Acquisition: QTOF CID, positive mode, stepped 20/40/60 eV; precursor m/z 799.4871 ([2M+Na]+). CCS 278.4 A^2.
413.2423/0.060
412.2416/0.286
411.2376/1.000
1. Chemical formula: C21H32N4O3
